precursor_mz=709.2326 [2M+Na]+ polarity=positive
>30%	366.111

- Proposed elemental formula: C19H18FNO4
- Instrument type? Bruker timsTOF Pro 2
- CE: 20 eV
- Collision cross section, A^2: 271.8
